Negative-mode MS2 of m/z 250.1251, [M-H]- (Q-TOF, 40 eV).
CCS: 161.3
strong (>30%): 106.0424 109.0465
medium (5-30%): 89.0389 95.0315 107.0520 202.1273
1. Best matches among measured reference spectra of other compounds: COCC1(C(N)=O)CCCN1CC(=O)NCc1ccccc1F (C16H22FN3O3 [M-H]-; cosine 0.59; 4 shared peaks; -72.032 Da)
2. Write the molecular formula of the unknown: C14H18FNO2
3. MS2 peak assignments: 109.0465 C7H6F-; 106.0424 C7H6O-; 95.0315 C6H4F-
4. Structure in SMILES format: c1ccc(CN2CCC(C)CC2C(=O)O)c(F)c1
5. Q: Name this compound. 1-[(2-fluorophenyl)methyl]-4-methylpiperidine-2-carboxylic acid
